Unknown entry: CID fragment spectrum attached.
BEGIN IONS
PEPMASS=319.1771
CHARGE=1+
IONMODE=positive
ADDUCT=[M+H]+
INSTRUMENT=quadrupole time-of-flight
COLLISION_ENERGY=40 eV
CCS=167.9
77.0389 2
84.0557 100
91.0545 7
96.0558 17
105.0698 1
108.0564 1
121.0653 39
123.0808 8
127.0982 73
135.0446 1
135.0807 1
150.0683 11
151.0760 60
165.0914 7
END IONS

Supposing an [M+H]+ ion, M works out to 319.1771 - 1.0073 = 318.1698 Da.
Even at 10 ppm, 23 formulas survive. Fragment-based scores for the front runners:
C9H22N10OS -0.2 ppm, 100%
C13H23FN4O4 -1.6 ppm, 100%
C16H22N4O3 +2.0 ppm, 100%
C14H27N2O4P -3.2 ppm, 100%
Candidate C16H22N4O3 preferred (+2.0 ppm, RDBE 8); candidates such as C9H22N10OS achieve the same coverage only with more heteroatom kinds.
Observed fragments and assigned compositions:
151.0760 C9H11O2+, loss of C7H12N4O
127.0982 C5H11N4+, loss of C11H12O3
123.0808 C8H11O+, loss of C8H12N4O2
121.0653 C8H9O+, loss of C8H14N4O2
96.0558 C4H6N3+, loss of C12H17NO3
91.0545 C7H7+, loss of C9H16N4O3; benzyl/tropylium
84.0557 C3H6N3+, loss of C13H17NO3
Matched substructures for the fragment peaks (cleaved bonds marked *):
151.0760 *Cc1cc(OC)ccc1OC
127.0982 *N(C)Cc1nc(C)n[nH]1
96.0558 *Cc1nc(C)n[nH]1
84.0557 *c1nc(C)n[nH]1
Confirmed: COc1ccc(OC)c(CCC(=O)N(C)Cc2nc(C)n[nH]2)c1 (C16H22N4O3).
